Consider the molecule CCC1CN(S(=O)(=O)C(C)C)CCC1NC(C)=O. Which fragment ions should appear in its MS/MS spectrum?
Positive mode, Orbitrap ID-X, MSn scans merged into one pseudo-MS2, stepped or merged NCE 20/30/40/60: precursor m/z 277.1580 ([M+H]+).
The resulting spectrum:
277.1584 ... 24
235.1477 ... 27
218.1212 ... 13
176.0742 ... 29
171.1493 ... 41
158.0634 ... 10
140.0528 ... 53
112.1120 ... 100
110.0963 ... 10
106.0651 ... 13
92.0494 ... 12
84.0806 ... 10
83.0729 ... 10
82.0650 ... 10
68.0494 ... 19
55.0541 ... 20
